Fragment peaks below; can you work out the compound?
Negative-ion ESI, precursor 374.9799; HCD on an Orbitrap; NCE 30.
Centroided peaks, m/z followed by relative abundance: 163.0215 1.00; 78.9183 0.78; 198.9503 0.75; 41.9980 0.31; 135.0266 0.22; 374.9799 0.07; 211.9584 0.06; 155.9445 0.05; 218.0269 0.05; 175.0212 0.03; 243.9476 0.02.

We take [M-H]-, so the intact neutral weighs 374.9799 + 1.0073 = 375.9872 Da.
The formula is C16H13BrN2O2S (-2.5 ppm, RDBE 11).
Main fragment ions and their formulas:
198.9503 C6H4BrN2O-, loss of C10H8OS
163.0215 C9H7OS-, loss of C7H5BrN2O
135.0266 C8H7S-, loss of C8H5BrN2O2
78.9183 Br-, loss of C16H12N2O2S; bromide
41.9980 CNO-, loss of C15H12BrNOS; cyanate
Pieces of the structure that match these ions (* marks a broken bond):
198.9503 *NC(=O)c1cncc(Br)c1
163.0215 *C(c1ccsc1)c1ccco1
The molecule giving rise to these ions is O=C(NCC(c1ccsc1)c1ccco1)c1cncc(Br)c1 (C16H13BrN2O2S).
